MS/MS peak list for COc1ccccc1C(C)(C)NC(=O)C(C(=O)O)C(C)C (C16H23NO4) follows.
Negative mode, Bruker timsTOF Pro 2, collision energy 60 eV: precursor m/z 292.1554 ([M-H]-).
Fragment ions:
Big peaks	83.0495 133.0655
Mid-size peaks	77.0403 84.0443 100.0752
Small peaks	92.0501 105.0329 118.0283 158.0599
